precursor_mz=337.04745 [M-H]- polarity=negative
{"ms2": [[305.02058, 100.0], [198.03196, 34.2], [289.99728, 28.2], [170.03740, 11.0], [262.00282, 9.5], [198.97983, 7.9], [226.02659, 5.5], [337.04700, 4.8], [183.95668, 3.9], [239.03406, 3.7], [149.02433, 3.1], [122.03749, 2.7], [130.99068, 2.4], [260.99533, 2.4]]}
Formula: C16H15ClO6
Fragments: 305.02058 C15H10ClO5-, 289.99728 C14H7ClO5-, 262.00282 C13H7ClO4-, 239.03406 C14H7O4-, 198.97983 C8H4ClO4-, 183.95668 C7HClO4-, 149.02433 C8H5O3-
Class: Benzene and substituted derivatives / Benzophenones
Np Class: Polyketides / Phloroglucinols / Acyl phloroglucinols
Smiles: COc1cc(O)c(C(=O)c2c(C)cc(O)cc2OC)c(O)c1Cl
Name: Griseophenone B
Main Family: Trichocomaceae
Instrument: Orbitrap ID-X
Collision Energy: stepped or merged NCE 20/30/60
